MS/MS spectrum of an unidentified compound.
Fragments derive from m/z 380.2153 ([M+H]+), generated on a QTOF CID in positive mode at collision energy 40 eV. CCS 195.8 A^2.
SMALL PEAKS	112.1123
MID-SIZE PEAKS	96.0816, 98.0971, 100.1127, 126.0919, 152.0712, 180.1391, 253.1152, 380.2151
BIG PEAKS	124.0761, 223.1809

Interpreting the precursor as [M+H]+ gives M = 380.2153 - 1.0073, i.e. 379.2080 Da.
Accurate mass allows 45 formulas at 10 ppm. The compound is C20H27F2N3O2 (+2.3 ppm, 8 rings plus double bonds).
The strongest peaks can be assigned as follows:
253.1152 C13H15F2N2O+, loss of C7H13NO
223.1809 C13H23N2O+, loss of C7H5F2NO
152.0712 C8H10NO2+, loss of C12H18F2N2
126.0919 C7H12NO+, loss of C13H16F2N2O
124.0761 C7H10NO+, loss of C13H18F2N2O
112.1123 C7H14N+, loss of C13H14F2N2O2
100.1127 C6H14N+, loss of C14H14F2N2O2
98.0971 C6H12N+, loss of C14H16F2N2O2
96.0816 C6H10N+, loss of C14H18F2N2O2
Formula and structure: C20H27F2N3O2; C1CC(C(=O)N2CCCCCC2)CCN1CC(=O)Nc1cc(F)ccc1F
